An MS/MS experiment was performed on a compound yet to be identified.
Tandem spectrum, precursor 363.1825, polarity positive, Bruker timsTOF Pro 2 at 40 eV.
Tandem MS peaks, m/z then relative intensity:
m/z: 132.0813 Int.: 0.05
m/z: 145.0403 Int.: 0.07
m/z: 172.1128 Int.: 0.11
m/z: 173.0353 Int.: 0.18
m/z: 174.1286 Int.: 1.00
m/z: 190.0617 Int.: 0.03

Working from [M+H]+: M = 363.1825 - 1.0073 = 362.1752 Da.
We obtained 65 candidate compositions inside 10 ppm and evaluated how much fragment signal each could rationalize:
C18H23FN4O3 -0.5 ppm, 100%
C13H24ClFN8O +1.8 ppm, 86%
C19H27N2O3P -1.9 ppm, 98%
C20H27ClN2O2 -2.4 ppm, 98%
C21H22N4O2 +2.6 ppm, 100%
Coverage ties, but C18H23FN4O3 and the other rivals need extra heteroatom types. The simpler C21H22N4O2 is right (+2.6 ppm; RDBE 13).
Fragment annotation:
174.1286 C12H16N+, loss of C9H7N3O2
173.0353 C9H5N2O2+, loss of C12H18N2
172.1128 C12H14N+, loss of C9H9N3O2
145.0403 C8H5N2O+, loss of C13H18N2O
132.0813 C9H10N+, loss of C12H13N3O2
Structural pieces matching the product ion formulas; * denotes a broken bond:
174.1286 *C(C)c1cccc(N2CCCC2)c1
173.0353 *C(=O)c1n[nH]c2ccccc2c1=O
172.1128 *C(C)c1cccc(N2CCCC2)c1
145.0403 *c1n[nH]c2ccccc2c1=O
Top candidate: 4-oxo-N-{1-[3-(pyrrolidin-1-yl)phenyl]ethyl}-1,4-dihydrocinnoline-3-carboxamide, C21H22N4O2, SMILES CC(NC(=O)c1n[nH]c2ccccc2c1=O)c1cccc(N2CCCC2)c1
